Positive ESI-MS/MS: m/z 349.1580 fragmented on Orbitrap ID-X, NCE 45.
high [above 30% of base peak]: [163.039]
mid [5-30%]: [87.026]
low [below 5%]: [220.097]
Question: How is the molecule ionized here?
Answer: [M+H]+
Question: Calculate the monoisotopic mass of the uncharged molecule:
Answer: 348.1508
Question: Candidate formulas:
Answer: C18H24N2O3S (-0.1 ppm), C21H20F4 (+1.8 ppm), C9H25ClN6O6 (-4.8 ppm); 37 CHNOPSFCl formulas within 5 ppm
Question: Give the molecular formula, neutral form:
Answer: C18H24N2O3S
Question: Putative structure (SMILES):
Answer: O=C(c1cccc2c1OCCO2)N1CCCN(C2CCSC2)CC1
